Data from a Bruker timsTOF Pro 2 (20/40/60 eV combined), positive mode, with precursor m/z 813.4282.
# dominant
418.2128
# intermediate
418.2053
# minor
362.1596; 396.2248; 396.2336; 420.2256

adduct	[2M+Na]+
formula	C23H29N3O3
